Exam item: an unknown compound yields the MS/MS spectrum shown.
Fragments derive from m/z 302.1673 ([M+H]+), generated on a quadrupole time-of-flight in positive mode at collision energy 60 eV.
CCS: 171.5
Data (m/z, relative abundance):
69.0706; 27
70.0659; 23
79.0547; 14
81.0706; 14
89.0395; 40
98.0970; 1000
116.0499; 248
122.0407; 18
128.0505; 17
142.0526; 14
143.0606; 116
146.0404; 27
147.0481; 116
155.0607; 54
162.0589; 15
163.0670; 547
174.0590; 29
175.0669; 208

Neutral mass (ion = [M+H]+): 302.1673 - 1.0073 = 301.1600 Da.
There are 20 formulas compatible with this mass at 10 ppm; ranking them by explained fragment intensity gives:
C17H20FN3O +3.3 ppm, 97%
C7H18F3N9O +4.6 ppm, 81%
C10H17F2N9 +8.4 ppm, 78%
C17H20FN3O is favoured by the fragmentation data (+3.3 ppm; RDBE 9).
Identify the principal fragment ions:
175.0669 C10H8FN2+, loss of C7H13NO
163.0670 C9H8FN2+, loss of C8H13NO
147.0481 C9H6FN+, loss of C8H15N2O
143.0606 C9H7N2+, loss of C8H14FNO
98.0970 C6H12N+, loss of C11H9FN2O
Cleaved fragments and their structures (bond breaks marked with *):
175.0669 *CNc1ccnc2c(F)cccc12
163.0670 *Nc1ccnc2c(F)cccc12
147.0481 *c1ccnc2c(F)cccc12
143.0606 *Nc1ccnc2c(*)cccc12
Which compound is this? 1-(4-{[(8-fluoroquinolin-4-yl)amino]methyl}piperidin-1-yl)ethan-1-one, C17H20FN3O, SMILES CC(=O)N1CCC(CNc2ccnc3c(F)cccc23)CC1.
